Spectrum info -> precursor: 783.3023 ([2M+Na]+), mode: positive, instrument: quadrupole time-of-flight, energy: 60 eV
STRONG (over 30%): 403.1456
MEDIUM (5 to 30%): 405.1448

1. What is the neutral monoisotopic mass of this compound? 380.1558
2. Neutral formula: C22H24N2O2S
